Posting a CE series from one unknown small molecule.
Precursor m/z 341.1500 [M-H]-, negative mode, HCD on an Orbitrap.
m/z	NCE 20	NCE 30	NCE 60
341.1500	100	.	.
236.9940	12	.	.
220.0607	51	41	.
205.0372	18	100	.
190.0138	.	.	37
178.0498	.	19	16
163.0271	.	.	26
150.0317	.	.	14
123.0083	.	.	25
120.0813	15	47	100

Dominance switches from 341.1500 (C19H21N2O4-) to 120.0813 (C8H10N-) across the collision energy range.
- Composition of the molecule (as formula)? C19H22N2O4
- Structural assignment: COc1ccc(C(=O)NCC(=O)Nc2cc(C)cc(C)c2)cc1OC
